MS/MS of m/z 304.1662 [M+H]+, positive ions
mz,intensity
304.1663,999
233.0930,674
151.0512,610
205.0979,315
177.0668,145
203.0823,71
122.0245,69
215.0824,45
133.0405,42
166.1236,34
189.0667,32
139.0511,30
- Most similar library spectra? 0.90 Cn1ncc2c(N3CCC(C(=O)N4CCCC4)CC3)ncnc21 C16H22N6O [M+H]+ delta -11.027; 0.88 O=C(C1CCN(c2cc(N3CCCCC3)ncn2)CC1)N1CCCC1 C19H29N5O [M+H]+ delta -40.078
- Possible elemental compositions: C9H21N9OS (-0.2 ppm), C8H23ClFN7O2 (+1.1 ppm), C16H21N3O3 (+2.1 ppm), C9H18FN9O2 (+7.2 ppm), C13H25N3O3S (-9.0 ppm); 20 CHNOPSFCl formulas within 10 ppm
- Identify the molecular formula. C16H21N3O3
- Formula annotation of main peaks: 233.0930 C12H13N2O3+, 215.0824 C12H11N2O2+, 205.0979 C11H13N2O2+, 203.0823 C11H11N2O2+, 177.0668 C9H9N2O2+, 151.0512 C7H7N2O2+, 133.0405 C7H5N2O+, 122.0245 C6H4NO2+
- Which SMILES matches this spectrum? O=C(O)c1ccc(N2CCC(C(=O)N3CCCC3)CC2)nc1
- Compound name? 6-[4-(pyrrolidine-1-carbonyl)piperidin-1-yl]pyridine-3-carboxylic acid
- Which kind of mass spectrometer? Bruker timsTOF Pro 2
- Collision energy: stepped 20/40/60 eV
- CCS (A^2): 172.6
